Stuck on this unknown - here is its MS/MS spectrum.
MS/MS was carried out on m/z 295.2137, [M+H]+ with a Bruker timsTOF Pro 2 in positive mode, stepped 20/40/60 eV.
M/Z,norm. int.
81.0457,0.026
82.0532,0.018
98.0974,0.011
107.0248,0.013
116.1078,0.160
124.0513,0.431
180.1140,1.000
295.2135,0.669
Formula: C15H26N4O2
Smiles: C(CC)Cn1ncc(NC(=O)N2CCCOC(C)C2)c1C
